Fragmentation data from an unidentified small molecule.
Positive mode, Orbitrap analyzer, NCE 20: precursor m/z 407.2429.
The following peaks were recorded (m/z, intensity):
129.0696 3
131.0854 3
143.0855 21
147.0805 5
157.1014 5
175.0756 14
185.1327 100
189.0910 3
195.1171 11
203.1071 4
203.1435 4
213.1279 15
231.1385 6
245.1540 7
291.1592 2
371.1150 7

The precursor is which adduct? [M+H]+
Exact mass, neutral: 406.2355
Looking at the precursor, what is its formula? C23H35O6+
Main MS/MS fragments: 213.1279 C15H17O+, 195.1171 C15H15+, 185.1327 C14H17+, 175.0756 C11H11O2+, 143.0855 C11H11+
Note: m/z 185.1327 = C14H17+
Anyone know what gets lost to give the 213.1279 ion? C8H18O5
Formula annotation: C23H34O6
What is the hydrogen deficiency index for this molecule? 7
State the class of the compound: Terpene lactones
Q: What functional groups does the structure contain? ester, lactone
What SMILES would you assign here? C=C1C(=O)OC2CC(C)=C(C(C)CCCOC(C)=O)C(OC(=O)CC(C)CC)C12
